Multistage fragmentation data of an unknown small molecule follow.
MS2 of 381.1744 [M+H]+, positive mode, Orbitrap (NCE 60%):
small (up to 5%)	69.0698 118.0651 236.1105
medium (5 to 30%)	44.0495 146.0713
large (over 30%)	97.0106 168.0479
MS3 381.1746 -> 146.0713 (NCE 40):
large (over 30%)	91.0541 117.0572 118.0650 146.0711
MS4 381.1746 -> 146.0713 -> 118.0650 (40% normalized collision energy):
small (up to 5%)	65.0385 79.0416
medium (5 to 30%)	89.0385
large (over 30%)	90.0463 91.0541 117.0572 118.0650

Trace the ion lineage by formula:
C21H25N4OS+ -(C13H17NOS)-> C8H8N3+ -(N2)-> C8H8N+
MolecularFormula:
C21H24N4OS
SMILES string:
c1csc(CC(=O)N(CCn2ccc(-c3ccncc3)n2)C2CCCC2)c1
